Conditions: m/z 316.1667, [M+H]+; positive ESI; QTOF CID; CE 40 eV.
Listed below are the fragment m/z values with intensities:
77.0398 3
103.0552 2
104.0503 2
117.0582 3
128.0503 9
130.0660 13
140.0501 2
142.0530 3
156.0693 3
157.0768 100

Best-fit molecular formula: C17H21N3O3. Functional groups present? ester, methoxy, tertiary amine, benzene ring, morpholine, pyrazole. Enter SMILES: C1(CC(=O)OC)CN(Cc2cnn(-c3ccccc3)c2)CCO1.
